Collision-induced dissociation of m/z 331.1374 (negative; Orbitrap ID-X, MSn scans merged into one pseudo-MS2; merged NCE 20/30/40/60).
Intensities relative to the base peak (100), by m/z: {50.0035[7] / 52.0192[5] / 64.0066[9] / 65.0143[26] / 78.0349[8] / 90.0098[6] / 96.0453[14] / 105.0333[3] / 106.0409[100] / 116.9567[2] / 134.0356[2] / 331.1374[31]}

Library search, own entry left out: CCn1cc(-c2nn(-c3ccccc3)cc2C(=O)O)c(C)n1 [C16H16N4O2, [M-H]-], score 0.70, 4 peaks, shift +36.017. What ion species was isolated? [M-H]-. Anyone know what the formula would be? C17H18F2N4O. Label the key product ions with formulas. 106.0409 C5H4N3-, 96.0453 C5H6NO-, 78.0349 C5H4N-, 65.0143 C3HN2-, 64.0066 C3N2-. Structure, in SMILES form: C(=O)(C1NCc2[nH]ncc21)N1CCC(c2cccc(F)c2F)CC1.
